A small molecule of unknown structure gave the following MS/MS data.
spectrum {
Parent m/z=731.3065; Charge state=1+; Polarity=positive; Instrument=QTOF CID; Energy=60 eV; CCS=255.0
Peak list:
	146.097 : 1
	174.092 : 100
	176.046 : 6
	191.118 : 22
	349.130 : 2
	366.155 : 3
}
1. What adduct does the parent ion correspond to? [2M+H]+
2. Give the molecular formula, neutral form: C19H19N5O3
3. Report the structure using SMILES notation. Cn1ncc2c(O)c(C(=O)NCc3cccc(N4CCCC4=O)c3)cnc21
